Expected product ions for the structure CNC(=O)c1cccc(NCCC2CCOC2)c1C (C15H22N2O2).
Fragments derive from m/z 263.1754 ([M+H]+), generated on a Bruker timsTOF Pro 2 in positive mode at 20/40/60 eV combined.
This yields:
large (30-100%) at m/z 263.176 [C15H23N2O2+].
medium (5-30%) at m/z 206.154 [C13H20NO+] / 120.081 [C8H10N+] / 99.081 [C6H11O+] / 91.055 [C7H7+] / 177.103 [C10H13N2O+] / 118.065 [C8H8N+] / 232.134 [C14H18NO2+] / 106.065 [C7H8N+] / 108.081 [C7H10N+].
small (0-5%) at m/z 134.060 [C8H8NO+] / 77.039 [C6H5+] / 79.055 [C6H7+] / 93.058 / 105.057 [C7H7N+] / 117.058 [C8H7N+].
CCS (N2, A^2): 166.0
